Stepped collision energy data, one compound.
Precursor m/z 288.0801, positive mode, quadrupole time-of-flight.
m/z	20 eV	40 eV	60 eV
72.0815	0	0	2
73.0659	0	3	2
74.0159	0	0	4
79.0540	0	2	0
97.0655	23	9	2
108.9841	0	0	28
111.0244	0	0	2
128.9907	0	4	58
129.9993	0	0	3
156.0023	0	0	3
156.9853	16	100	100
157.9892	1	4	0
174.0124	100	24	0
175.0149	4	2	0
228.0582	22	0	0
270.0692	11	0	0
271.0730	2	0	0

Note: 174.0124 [C7H6ClFNO+] is the top peak at low CE, replaced by 156.9853 [C7H3ClFO+] once the energy is high.
Adduct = [M+H]+
Fragments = 270.0692 C13H14ClFNO2+, 228.0582 C11H12ClFNO+, 174.0124 C7H6ClFNO+, 156.9853 C7H3ClFO+, 128.9907 C6H3ClF+, 108.9841 C6H2Cl+, 97.0655 C6H9O+
Formula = C13H15ClFNO3
Smiles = CCC(C)(CC(=O)O)NC(=O)c1ccc(Cl)cc1F
